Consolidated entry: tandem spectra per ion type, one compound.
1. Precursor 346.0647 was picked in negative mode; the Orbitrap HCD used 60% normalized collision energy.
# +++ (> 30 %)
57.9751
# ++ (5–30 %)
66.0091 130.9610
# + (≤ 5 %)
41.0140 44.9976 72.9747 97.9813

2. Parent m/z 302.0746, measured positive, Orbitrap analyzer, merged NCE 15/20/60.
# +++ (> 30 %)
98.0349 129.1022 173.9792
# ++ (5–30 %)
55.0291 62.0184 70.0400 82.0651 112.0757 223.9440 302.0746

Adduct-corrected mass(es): 301.0665 from 346.0647 as [M+HCOO]-, 301.0673 from 302.0746 as [M+H]+.
Formula	C10H15N5O2S2
Fragments	from the [M+H]+ precursor, 173.9792 C4H4N3OS2+; 129.1022 C6H13N2O+; 112.0757 C6H10NO+; 82.0651 C5H8N+
Smiles	NC(=O)C1CCN(C(=O)CSc2nnc(N)s2)CC1
Name	1-{[(5-amino-1,3,4-thiadiazol-2-yl)sulfanyl]acetyl}piperidine-4-carboxamide
